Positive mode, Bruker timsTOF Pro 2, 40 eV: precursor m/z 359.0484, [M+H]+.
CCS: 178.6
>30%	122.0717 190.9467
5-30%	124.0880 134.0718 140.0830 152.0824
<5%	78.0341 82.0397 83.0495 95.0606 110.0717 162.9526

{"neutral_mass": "358.0400", "precursor_ion": "C14H14Cl2FN4O2+", "fragments": "190.9467 C7H2Cl2FO+; 134.0718 C7H8N3+; 122.0717 C6H8N3+; 110.0717 C5H8N3+; 83.0495 C5H7O+; 82.0397 C3H4N3+", "formula": "C14H13Cl2FN4O2", "rdbe": "9", "groups": "amide; benzene ring; aryl fluoride; aryl chloride", "smiles": "O=C(NCC1CCOC1c1ncn[nH]1)c1cc(F)c(Cl)cc1Cl", "name": "2,4-dichloro-5-fluoro-N-{[(2S,3S)-2-(1H-1,2,4-triazol-5-yl)oxolan-3-yl]methyl}benzamide"}
